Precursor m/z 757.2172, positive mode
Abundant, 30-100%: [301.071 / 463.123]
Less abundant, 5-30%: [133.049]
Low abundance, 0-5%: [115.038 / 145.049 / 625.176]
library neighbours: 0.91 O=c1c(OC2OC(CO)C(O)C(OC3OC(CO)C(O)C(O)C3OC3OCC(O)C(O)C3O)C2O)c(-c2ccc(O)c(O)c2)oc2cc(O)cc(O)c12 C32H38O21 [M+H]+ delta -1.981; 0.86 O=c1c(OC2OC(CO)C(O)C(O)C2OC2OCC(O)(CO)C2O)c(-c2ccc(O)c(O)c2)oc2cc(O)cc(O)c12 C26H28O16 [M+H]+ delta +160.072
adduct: [M+H]+
formula: C33H40O20
class: Phenylpropanoids and polyketides > Flavonoids
np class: Shikimates and Phenylpropanoids / Flavonoids
smiles: COc1cc(O)c2c(=O)c(OC3OC(CO)C(O)C(O)C3OC3OCC(O)(CO)C3O)c(-c3ccc(OC4OC(CO)C(O)C(O)C4O)cc3)oc2c1
name: Complanatoside b
reported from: Astragalus complanatus
instrument: Orbitrap ID-X
collision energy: NCE 15%
